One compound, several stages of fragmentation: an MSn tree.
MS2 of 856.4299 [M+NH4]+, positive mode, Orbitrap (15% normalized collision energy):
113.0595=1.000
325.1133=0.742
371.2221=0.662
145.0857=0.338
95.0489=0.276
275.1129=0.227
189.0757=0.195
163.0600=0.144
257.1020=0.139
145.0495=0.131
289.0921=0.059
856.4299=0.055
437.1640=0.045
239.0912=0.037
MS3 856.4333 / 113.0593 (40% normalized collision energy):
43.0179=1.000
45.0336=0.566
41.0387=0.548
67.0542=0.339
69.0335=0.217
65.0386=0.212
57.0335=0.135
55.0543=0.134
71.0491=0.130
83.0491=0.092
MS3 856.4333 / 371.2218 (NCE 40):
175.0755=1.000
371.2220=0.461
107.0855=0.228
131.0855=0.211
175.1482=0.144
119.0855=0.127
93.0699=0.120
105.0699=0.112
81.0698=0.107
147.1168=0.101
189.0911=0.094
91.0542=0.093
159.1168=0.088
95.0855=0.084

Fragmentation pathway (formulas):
C42H66NO17+, minus C36H57NO15 gives C6H9O2+
C42H66NO17+, minus C19H35NO13 gives C23H31O4+
- Neutral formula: C42H62O17
- What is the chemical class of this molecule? Organooxygen compounds / Carbohydrates and carbohydrate conjugates
- Which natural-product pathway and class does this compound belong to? Terpenoids > Steroids > Cardenolides
- Tentative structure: COC1CC(OC2CCC3(C)C(CCC45OC46CC=C(C4=CC(=O)OC4)C6(C)CCC35)C2)OC(C)C1OC1OC(COC2OC(CO)C(O)C(O)C2O)C(O)C(O)C1O
- Compound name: Dehydroadynerigenin beta-neritrioside
- Where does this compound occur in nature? Nerium oleander
